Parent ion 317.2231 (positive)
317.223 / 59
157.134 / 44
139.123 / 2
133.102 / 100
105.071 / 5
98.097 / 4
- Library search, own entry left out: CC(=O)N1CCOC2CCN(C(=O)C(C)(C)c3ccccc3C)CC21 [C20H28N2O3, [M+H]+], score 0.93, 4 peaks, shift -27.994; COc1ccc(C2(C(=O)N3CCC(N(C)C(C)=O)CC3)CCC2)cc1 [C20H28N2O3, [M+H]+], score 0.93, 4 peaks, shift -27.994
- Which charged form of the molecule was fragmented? [M+H]+
- Which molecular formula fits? C19H28N2O2
- For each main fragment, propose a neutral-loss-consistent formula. 157.134 C8H17N2O+; 133.102 C10H13+; 98.097 C6H12N+
- Functional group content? amide; benzene ring; piperidine
- What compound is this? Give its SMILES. CC(=O)NCC1CCN(C(=O)C(C)(C)c2ccccc2C)CC1
- Which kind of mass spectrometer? Bruker timsTOF Pro 2
- CE: 20 eV
- Collision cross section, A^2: 172.9
